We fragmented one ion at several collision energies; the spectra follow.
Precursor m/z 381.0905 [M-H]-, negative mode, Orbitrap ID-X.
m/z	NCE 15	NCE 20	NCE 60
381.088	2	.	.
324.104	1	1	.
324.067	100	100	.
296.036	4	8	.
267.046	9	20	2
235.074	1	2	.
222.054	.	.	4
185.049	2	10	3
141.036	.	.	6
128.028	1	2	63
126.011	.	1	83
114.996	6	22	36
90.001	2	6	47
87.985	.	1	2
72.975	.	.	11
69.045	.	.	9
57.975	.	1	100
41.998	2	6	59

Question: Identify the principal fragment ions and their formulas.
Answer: 128.028 C6H7ClN-; 57.975 CNS-; 41.998 CNO-
Question: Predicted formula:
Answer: C15H19ClN6O2S
Question: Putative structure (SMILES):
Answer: CCn1c(CNc2cccc(Cl)c2)nnc1SCC(=O)NC(=O)NC
Question: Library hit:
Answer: N-[({5-[(3-chloroanilino)methyl]-4-ethyl-4H-1,2,4-triazol-3-yl}sulfanyl)acetyl]-N'-methylurea
